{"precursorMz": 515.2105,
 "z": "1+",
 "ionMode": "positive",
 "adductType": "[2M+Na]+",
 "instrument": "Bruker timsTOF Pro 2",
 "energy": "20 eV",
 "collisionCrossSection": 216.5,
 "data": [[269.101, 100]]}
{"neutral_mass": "246.1117", "formula": "C12H14N4O2", "fragments": "269.101 C12H14N4NaO2+"}
